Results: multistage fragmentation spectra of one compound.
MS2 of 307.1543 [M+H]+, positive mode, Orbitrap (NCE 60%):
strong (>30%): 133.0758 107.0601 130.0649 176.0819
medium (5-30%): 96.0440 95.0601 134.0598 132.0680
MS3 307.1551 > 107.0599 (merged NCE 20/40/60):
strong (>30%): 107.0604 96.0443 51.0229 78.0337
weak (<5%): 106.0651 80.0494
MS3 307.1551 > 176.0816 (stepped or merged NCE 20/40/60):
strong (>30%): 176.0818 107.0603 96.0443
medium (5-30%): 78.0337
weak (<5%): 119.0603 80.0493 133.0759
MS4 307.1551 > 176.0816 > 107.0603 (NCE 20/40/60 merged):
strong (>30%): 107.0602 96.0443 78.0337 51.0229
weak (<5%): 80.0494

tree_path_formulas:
C18H19N4O+ -(C12H12N2O)-> C6H7N2+
C18H19N4O+ -(C9H9N)-> C9H10N3O+ -(C3H3NO)-> C6H7N2+
1. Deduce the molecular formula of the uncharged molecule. C18H18N4O
2. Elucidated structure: O=C(Cc1c[nH]c2ccccc12)NC1CN(c2ccccn2)C1
